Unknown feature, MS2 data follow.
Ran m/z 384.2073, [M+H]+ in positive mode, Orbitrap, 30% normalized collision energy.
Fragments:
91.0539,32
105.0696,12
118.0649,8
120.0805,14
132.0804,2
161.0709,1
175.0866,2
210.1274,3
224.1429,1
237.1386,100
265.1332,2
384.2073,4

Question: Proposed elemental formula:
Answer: C25H25N3O
Question: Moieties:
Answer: lactam, tertiary amine, benzene ring
Question: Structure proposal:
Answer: CC(=NN1C(=O)CN(Cc2ccccc2)C1c1ccc(C)cc1)c1ccccc1
